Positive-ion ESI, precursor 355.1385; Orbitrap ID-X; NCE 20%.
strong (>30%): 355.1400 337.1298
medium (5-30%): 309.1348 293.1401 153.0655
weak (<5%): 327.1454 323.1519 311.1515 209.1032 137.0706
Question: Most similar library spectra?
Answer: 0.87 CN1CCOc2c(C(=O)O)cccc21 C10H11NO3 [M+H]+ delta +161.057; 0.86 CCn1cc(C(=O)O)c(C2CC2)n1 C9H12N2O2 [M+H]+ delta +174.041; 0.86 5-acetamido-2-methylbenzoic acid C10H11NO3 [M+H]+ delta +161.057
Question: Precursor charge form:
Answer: [M+NH4]+
Question: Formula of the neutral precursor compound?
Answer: C16H14F3N3O2
Question: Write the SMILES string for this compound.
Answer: CC(C(=O)N1Cc2ccccc2C1)n1nc(C(F)(F)F)ccc1=O
